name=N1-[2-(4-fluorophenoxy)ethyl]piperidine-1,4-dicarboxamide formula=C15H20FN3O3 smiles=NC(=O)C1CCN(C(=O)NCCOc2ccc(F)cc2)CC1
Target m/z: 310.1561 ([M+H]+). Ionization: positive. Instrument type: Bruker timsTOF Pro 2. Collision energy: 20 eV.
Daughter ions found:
m/z        I
=====================
84.0806    3.6
110.0595   3.0
112.0761   82.9
127.0872   22.1
129.1030   10.2
155.0820   100.0
198.1245   3.9
310.1572   44.1
